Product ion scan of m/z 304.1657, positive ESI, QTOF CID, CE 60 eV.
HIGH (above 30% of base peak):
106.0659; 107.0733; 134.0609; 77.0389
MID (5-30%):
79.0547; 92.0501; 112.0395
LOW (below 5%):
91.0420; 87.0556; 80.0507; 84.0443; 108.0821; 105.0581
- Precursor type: [M+H]+
- Best-fit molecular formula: C16H21N3O3
- What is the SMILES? CCCN(C(=O)Cc1ccc(C)nc1)C1CC(=O)N(C)C1=O
